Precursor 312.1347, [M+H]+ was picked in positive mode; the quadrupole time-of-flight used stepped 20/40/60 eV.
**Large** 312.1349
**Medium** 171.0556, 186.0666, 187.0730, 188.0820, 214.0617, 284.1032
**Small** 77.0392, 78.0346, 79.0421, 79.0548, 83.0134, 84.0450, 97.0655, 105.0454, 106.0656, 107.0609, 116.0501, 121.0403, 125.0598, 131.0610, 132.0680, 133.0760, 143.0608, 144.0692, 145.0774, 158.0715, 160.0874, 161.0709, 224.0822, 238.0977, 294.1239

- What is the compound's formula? C17H17N3O3
- Proposed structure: C1(C(=O)Nc2ccc(Oc3cccnc3)nc2)C2CCCOC21
